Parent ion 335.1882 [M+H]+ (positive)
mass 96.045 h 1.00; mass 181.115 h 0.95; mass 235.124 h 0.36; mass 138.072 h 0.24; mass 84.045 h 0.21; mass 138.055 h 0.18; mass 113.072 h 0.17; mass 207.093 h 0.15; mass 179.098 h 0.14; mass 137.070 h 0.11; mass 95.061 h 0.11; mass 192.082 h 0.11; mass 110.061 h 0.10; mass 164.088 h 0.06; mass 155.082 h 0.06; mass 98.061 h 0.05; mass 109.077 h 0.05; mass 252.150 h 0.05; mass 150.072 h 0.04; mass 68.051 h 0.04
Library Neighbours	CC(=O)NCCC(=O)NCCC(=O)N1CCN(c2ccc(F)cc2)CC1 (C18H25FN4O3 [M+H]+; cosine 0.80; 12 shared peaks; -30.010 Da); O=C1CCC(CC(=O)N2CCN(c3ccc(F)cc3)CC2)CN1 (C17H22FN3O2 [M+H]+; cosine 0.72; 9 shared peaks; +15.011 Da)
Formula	C17H23FN4O2
Smiles	NC1(C(=O)NCCC(=O)N2CCN(c3ccc(F)cc3)CC2)CC1
Instrument	Bruker timsTOF Pro 2
Collision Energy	40 eV
Ccs	184.6
